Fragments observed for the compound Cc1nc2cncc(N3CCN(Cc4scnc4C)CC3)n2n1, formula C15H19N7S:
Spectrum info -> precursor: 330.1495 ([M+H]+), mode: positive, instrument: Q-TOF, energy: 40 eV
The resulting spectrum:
Dominant (30-100%): 112.022. Intermediate (5-30%): 176.094 219.136 85.011 135.068. Minor (0-5%): 162.078 231.136 123.067 149.082 217.122.
Collision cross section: 175.0
